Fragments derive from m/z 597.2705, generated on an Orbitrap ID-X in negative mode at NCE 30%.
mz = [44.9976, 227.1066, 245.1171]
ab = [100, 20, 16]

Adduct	[M+HCOO]-
Formula	C32H40O8
Rdbe	13
Groups	ester, lactone, alcohol
Smiles	C=C1C(=O)OC2C1CCC(C)(O)C13C=CC(C)(C21)C1(C3)C(=O)OC2C3C(C)=CCC3C(C)(O)CC(OC(C)=O)C21
Name	Handelin
Main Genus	Chrysanthemum
